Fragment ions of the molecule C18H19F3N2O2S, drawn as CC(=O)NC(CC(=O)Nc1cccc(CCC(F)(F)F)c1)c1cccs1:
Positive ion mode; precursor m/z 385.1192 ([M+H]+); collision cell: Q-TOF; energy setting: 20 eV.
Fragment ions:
111.0266   1.00; 113.0222   0.05; 137.0059   0.32; 154.0326   0.40; 196.0432   0.50; 198.0398   0.03; 216.0633   0.09; 242.0792   0.27; 284.0714   0.20; 326.0828   0.45; 328.0807   0.04
